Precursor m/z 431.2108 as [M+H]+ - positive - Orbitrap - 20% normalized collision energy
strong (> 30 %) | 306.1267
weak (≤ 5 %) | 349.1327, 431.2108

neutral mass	430.2039
formula	C22H30N4O3S
fragments	306.1267 C15H20N3O2S+
groups	sulfonamide, urea, benzene ring
smiles	CC1=C(c2ccccc2)S(=O)(=O)N=C1N1CCCN(C(=O)NC2CCCCC2)CC1
name	N-CYCLOHEXYL-4-(4-METHYL-1,1-DIOXIDO-5-PHENYL-3-ISOTHIAZOLYL)-1,4-DIAZEPANE-1-CARBOXAMIDE
